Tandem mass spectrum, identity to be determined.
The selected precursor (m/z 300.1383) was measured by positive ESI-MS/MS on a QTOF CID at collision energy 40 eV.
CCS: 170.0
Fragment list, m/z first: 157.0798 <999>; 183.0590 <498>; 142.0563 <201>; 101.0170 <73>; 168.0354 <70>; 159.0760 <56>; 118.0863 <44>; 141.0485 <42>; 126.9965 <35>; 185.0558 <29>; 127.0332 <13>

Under [M+H]+, neutral M equals 300.1383 - 1.0073 = 299.1310 Da.
Against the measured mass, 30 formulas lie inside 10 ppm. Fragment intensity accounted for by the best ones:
C10H22FN3O4S -1.6 ppm, 64%
C13H21N3O3S +2.2 ppm, 95%
C11H23F2N3S2 +2.9 ppm, 62%
C11H18FN7S -6.1 ppm, 64%
C8H19F2N7OS -9.9 ppm, 69%
On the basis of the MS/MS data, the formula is C13H21N3O3S (+2.2 ppm; 5 rings and double bonds).
Fragment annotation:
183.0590 C8H11N2OS+, loss of C5H11NO2
168.0354 C7H8N2OS+, loss of C6H14NO2
157.0798 C7H13N2S+, loss of C6H9NO3
142.0563 C6H10N2S+, loss of C7H12NO3
101.0170 C3H5N2S+, loss of C10H17NO3
Verdict: COC1COCC1NC(=O)Nc1ncc(C(C)(C)C)s1 (formula C13H21N3O3S).
